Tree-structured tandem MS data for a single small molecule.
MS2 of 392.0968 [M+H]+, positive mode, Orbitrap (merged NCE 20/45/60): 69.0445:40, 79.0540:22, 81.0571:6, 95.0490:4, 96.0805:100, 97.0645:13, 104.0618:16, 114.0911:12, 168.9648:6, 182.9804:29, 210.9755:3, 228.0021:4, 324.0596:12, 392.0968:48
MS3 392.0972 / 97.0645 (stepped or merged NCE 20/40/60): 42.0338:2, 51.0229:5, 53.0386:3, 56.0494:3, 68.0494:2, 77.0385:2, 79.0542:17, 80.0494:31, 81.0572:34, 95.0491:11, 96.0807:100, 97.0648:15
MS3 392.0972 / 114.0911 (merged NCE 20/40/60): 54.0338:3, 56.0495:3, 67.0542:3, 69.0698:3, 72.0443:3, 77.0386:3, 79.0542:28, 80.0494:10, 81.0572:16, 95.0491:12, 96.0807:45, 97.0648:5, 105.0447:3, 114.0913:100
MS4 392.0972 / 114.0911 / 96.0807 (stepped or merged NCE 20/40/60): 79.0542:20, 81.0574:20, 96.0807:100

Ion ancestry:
C18H23BrN3O2+, minus C12H14BrN3O gives C6H9O+
C18H23BrN3O2+, minus C12H11BrN2O gives C6H12NO+, minus H2O gives C6H10N+
Formula: C18H22BrN3O2
Smiles: O=C(CCc1cccc(Br)c1)NC1CC(Cn2ccnc2)CC1O
